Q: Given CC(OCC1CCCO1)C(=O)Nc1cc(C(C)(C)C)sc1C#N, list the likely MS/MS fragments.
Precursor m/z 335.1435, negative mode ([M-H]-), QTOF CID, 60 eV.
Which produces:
<pre>
(217.044,1.00) (C11H9N2OS-)
(179.065,0.96) (C9H11N2S-)
(319.113,0.60) (C16H19N2O3S-)
(163.033,0.37) (C8H7N2S-)
(203.029,0.28) (C10H7N2OS-)
(164.017,0.22) (C8H6NOS-)
(164.042,0.18) (C8H8N2S-)
(233.075,0.13) (C12H13N2OS-)
(162.025,0.07)
(190.034,0.05) (C10H8NOS-)
(131.062,0.05)
(205.044,0.05) (C10H9N2OS-)
(185.073,0.05)
(131.036,0.05)
(190.021,0.05) (C9H6N2OS-)
(206.065,0.04) (C11H12NOS-)
</pre>
Ion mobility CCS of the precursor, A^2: 188.6
